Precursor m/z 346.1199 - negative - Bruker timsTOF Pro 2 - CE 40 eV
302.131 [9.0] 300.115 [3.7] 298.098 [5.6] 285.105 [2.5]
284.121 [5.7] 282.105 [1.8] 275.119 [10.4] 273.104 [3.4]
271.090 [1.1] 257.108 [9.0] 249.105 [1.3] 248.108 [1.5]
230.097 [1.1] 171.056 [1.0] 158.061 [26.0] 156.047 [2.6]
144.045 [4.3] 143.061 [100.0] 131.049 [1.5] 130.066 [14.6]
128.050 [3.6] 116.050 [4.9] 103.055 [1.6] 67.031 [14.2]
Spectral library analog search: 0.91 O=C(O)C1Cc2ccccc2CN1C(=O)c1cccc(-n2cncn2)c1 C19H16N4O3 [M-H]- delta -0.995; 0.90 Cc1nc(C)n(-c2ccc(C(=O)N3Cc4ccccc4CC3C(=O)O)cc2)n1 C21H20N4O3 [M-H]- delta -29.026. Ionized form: [M-H]-. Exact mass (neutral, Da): 347.1270. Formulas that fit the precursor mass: C20H17N3O3 (+0.5 ppm), C10H15F2N9O3 (+1.7 ppm), C12H21N5O5S (+2.4 ppm), C15H26ClN3S2 (+4.3 ppm), C14H19F2N3O5 (-6.1 ppm); 75 CHNOPSFCl formulas within 10 ppm. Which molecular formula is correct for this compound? C20H17N3O3. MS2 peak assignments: 158.061 C10H8NO-, 143.061 C9H7N2-, 130.066 C9H8N-. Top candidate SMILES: O=C(O)C1Cc2ccccc2CN1C(=O)c1cccc(-n2cccn2)c1. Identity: 2-[3-(1H-pyrazol-1-yl)benzoyl]-1,2,3,4-tetrahydroisoquinoline-3-carboxylic acid.
